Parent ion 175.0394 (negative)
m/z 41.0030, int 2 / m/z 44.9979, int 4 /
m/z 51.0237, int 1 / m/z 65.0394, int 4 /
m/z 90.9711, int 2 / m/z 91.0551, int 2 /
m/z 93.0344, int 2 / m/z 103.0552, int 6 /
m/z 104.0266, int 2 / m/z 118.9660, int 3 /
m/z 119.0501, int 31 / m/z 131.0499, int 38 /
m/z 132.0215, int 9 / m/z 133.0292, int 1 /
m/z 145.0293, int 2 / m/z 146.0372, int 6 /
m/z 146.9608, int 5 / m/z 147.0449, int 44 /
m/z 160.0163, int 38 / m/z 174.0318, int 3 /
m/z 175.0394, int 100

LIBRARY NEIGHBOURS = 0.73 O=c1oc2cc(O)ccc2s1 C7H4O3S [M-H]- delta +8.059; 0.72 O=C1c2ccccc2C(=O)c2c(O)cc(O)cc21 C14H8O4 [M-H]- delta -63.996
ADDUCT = [M-H]-
NEUTRAL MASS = 176.0473
CANDIDATE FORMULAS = C8H10F2S (-2.6 ppm), C5H8F4O2 (+3.6 ppm), C10H8O3 (-3.8 ppm); 4 CHNOPSFCl formulas within 5 ppm
FORMULA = C10H8O3
FRAGMENTS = 160.0163 C9H4O3-; 147.0449 C9H7O2-; 132.0215 C8H4O2-; 131.0499 C9H7O-; 119.0501 C8H7O-
RDBE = 7
CLASS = Coumarins and derivatives / Hydroxycoumarins
NAME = 6-Hydroxy-4-methylcoumarin
SMILES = Cc1cc(=O)oc2ccc(O)cc12
INSTRUMENT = Orbitrap ID-X, MSn scans merged into one pseudo-MS2
COLLISION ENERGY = NCE 20/40/45/60 merged
